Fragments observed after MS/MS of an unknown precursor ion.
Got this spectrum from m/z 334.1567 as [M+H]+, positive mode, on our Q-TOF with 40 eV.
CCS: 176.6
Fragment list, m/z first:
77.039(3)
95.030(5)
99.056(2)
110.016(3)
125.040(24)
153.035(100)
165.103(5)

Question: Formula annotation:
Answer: C17H20FN3O3
Question: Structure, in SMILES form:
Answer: COc1cc(C(=O)NC2CCC(Cc3nnc(C)o3)C2)ccc1F
